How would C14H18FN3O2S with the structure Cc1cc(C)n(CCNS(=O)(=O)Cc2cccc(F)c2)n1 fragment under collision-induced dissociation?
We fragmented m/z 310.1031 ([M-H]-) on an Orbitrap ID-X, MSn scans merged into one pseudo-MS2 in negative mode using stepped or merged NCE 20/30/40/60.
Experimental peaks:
strong (>30%): 63.9620 95.0613 192.0485 310.1022
medium (5-30%): 50.0035 64.9699 65.0144 78.9732 91.9807 158.0609 188.0182 214.0337 238.0899
weak (<5%): 164.0538 201.0570
